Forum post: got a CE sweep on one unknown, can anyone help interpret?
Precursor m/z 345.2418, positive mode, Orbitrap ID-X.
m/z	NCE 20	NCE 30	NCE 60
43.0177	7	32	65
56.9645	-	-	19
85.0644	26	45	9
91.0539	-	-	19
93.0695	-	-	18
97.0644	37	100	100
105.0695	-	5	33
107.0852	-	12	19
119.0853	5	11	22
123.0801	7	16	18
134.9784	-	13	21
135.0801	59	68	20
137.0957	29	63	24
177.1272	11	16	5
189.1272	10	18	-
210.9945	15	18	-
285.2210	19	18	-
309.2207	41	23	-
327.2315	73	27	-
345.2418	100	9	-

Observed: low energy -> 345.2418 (C22H33O3+) base peak; high energy -> 97.0644 (C6H9O+) base peak.
Ionized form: [M+H]+. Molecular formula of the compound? C22H32O3. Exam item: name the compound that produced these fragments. medrysone. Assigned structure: CC(=O)C1CCC2C3CC(C)C4=CC(=O)CCC4(C)C3C(O)CC12C.
